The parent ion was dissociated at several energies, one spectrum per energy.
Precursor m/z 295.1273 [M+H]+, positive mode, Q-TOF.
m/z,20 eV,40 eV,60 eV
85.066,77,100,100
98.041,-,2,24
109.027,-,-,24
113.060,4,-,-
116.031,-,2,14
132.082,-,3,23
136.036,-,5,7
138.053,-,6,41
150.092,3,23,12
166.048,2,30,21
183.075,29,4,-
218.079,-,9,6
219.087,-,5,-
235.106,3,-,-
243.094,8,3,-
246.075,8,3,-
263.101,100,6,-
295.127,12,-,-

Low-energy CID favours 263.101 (C11H14F3N2O2+), whereas high-energy CID favours 85.066 (C5H9O+).
Question: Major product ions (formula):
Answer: 263.101 C11H14F3N2O2+, 183.075 C6H10F3N2O+, 166.048 C6H7F3NO+, 150.092 C9H12NO+, 138.053 C5H7F3N+, 116.031 C5H4F2N+, 109.027 C4H4F3+, 85.066 C5H9O+
Question: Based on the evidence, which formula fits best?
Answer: C12H17F3N2O3
Question: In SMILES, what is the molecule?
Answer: COC1(C(=O)N2CC(C(N)=O)C(C(F)(F)F)C2)CCC1
